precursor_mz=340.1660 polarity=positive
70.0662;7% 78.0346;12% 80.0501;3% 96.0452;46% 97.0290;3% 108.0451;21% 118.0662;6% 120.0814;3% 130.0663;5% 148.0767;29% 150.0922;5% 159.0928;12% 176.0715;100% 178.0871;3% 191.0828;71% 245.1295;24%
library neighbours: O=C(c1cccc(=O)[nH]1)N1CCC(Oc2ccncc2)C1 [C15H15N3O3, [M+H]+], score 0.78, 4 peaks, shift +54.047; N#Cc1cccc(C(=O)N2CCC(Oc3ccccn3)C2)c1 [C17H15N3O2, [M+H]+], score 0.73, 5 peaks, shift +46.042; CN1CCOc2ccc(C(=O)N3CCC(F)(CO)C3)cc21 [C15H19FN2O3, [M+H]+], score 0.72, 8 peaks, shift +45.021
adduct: [M+H]+
neutral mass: 339.1583
formula: C19H21N3O3
groups: amide, pyridine, pyrrolidine
smiles: O=C(C1CCOC1c1cccnc1)N1CCC(Oc2ccccn2)C1
instrument: Bruker timsTOF Pro 2
collision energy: 40 eV
ccs: 173.1
